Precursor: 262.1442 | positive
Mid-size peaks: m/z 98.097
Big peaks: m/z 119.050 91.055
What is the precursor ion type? [M+H]+. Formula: C15H19NO3. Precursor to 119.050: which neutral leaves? C7H13NO2. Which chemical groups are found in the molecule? carboxylic acid; amide; benzene ring. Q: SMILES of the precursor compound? Cc1ccccc1C(=O)NC1(C(=O)O)CCCCC1. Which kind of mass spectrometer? Bruker timsTOF Pro 2. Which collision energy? 20/40/60 eV combined. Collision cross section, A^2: 158.7.
